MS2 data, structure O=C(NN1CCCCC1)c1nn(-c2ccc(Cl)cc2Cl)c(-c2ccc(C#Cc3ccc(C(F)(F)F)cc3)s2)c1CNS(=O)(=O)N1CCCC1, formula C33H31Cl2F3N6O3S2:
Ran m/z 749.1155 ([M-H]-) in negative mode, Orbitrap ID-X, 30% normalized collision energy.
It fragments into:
5-30%:
63.962 [O2S-] / 149.039 [C4H9N2O2S-] / 460.988
>30%:
64.970 [HO2S-] / 134.028 [C4H8NO2S-]
